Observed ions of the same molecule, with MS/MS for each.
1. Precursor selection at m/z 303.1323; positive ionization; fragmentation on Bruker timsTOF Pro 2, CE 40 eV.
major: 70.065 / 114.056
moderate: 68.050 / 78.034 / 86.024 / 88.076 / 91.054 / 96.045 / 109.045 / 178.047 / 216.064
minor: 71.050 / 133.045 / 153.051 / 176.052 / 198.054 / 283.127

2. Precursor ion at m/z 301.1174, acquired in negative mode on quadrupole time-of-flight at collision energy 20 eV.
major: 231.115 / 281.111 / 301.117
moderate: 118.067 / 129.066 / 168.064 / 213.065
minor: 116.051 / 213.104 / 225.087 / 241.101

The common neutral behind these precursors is 302.1250 from 303.1323 as [M+H]+, 302.1247 from 301.1174 as [M-H]-.
Based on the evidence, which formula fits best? C14H17F3N2O2
Interpreted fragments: from the [M+H]+ precursor, 114.056 C5H8NO2+; 96.045 C5H6NO+; 88.076 C4H10NO+; 86.024 C3H4NO2+; 70.065 C4H8N+
What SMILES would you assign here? O=C(NC(Cc1ccccc1)C(F)(F)F)N1CCC(O)C1
